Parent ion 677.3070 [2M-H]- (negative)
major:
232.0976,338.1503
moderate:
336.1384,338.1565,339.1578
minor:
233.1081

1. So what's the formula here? C19H21N3O3
2. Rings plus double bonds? 11
3. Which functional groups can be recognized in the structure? amide; lactam; alcohol; benzene ring; pyridine
4. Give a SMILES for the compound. O=C(Nc1cnccc1CO)C1CC(=O)N(CCc2ccccc2)C1
5. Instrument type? Bruker timsTOF Pro 2
6. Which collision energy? 40 eV
